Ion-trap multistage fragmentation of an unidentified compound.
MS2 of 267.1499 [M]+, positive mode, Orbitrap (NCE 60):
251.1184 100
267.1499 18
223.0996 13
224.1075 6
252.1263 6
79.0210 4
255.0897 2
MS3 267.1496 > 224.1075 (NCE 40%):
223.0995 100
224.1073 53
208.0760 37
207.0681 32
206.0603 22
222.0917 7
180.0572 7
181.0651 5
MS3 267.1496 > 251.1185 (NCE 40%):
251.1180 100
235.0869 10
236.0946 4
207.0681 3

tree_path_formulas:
C17H19N2O+ -(C2H5N)-> C15H14NO+
C17H19N2O+ -(CH4)-> C16H15N2O+
So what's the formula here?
C17H19N2O+
Proposed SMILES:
CN(C)c1ccc2cc3ccc(=[N+](C)C)cc-3oc2c1
Name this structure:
3,6-bis(dimethylamino)xanthylium
